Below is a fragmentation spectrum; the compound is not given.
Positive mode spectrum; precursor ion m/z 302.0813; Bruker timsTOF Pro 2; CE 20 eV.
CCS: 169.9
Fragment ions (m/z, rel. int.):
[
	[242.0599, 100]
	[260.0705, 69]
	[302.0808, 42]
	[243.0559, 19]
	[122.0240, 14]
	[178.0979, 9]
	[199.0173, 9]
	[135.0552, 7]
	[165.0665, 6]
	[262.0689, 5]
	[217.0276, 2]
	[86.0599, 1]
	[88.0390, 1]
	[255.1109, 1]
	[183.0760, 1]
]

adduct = [M+H]+
neutral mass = 301.0732
precursor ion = C11H16N3O5S+
fragments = 260.0705 C9H14N3O4S+; 242.0599 C9H12N3O3S+; 199.0173 C7H7N2O3S+
neutral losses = C2H2O (ketene) to 260.0705, C2H4O2 (acetic acid) to 242.0599
formula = C11H15N3O5S
rdbe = 6
groups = ester; amide; sulfonamide; pyridine
smiles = CNS(=O)(=O)c1ccc(C(=O)NCCOC(C)=O)cn1
name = 2-{[6-(methylsulfamoyl)pyridin-3-yl]formamido}ethyl acetate
